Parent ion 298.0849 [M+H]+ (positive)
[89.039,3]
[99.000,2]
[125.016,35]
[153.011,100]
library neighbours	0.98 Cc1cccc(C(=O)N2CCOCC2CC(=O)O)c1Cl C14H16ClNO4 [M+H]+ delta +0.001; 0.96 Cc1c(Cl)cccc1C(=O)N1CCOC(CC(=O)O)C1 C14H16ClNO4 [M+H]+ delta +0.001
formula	C14H16ClNO4
smiles	O=C(O)C1(O)CCN(C(=O)c2cccc(C)c2Cl)CC1
instrument	Bruker timsTOF Pro 2
collision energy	40 eV
ccs	163.3
